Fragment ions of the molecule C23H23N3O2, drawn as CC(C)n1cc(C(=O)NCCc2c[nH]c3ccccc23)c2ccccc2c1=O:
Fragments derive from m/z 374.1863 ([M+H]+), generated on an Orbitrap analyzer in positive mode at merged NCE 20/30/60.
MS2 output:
+++, over 30% | 172.0391 [C10H6NO2+]; 214.0864 [C13H12NO2+]
++, 5 to 30% | 131.0600; 144.0440 [C9H6NO+]; 144.0805 [C10H10N+]; 187.1230 [C12H15N2+]
+, up to 5% | 89.0384; 132.0678; 162.0546; 374.1873 [C23H24N3O2+]
